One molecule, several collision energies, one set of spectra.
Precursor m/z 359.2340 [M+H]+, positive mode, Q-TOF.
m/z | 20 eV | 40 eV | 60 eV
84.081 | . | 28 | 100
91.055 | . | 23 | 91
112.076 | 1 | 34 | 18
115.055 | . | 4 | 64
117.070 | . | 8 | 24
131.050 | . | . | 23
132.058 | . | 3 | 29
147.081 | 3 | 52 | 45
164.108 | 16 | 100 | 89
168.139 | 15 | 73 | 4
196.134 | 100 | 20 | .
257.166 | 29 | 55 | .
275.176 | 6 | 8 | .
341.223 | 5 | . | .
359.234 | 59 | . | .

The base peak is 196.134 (C11H18NO2+) when the collision energy is low and 84.081 (C5H10N+) when it is high.
1. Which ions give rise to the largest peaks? 257.166 C16H21N2O+; 196.134 C11H18NO2+; 168.139 C10H18NO+; 164.108 C10H14NO+; 147.081 C10H11O+; 132.058 C9H8O+; 131.050 C9H7O+; 117.070 C9H9+
2. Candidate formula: C21H30N2O3
3. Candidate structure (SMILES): O=C(N1CCCC(C(=O)NC2(c3cccc(OC)c3)CC2)C1)C(C)(C)C
